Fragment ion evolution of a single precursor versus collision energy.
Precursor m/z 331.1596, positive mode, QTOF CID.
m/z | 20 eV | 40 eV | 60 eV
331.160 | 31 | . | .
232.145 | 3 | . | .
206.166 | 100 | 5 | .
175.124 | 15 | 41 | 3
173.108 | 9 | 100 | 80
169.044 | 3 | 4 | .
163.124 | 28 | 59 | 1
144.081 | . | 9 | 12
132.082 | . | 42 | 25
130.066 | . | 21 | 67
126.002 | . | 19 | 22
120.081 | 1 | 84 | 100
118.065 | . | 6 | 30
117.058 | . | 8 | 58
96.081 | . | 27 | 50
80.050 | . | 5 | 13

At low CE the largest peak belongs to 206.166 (C12H20N3+); by high CE, 120.081 (C8H10N+) is largest.
{"adduct": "[M+H]+", "fragments": "206.166 C12H20N3+, 175.124 C11H15N2+, 173.108 C11H13N2+, 163.124 C10H15N2+, 144.081 C10H10N+, 132.082 C9H10N+, 130.066 C9H8N+, 126.002 C5H4NOS+", "formula": "C17H22N4OS", "smiles": "CN(CC1CCN(C)C1c1cccnc1)C(=O)Nc1ccsc1"}
